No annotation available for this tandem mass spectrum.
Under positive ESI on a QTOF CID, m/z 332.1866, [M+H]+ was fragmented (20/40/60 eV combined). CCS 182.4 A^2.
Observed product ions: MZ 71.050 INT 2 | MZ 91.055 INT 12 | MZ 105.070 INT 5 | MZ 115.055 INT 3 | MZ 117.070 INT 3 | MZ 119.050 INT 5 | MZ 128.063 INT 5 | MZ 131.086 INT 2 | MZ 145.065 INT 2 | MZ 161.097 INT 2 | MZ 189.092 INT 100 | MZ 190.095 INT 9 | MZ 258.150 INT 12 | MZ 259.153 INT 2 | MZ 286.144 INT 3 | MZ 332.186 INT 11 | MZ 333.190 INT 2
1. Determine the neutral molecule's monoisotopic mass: 331.1784
2. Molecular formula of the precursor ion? C19H26NO4+
3. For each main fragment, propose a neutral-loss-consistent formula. 258.150 C16H20NO2+, 189.092 C12H13O2+, 119.050 C8H7O+, 105.070 C8H9+, 91.055 C7H7+
4. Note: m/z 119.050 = C8H7O+
5. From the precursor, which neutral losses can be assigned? C3H6O2 (C3H6O2 (methyl acetate or propionic acid)) to 258.150
6. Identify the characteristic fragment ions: 91.055 = benzyl/tropylium
7. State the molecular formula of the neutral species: C19H25NO4
8. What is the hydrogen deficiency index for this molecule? 8
9. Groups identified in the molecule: ester; amide; benzene ring; pyrrolidine
10. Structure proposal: C(C)OC(=O)C1CCCN1C(=O)c1cccc(C2CCCOC2)c1
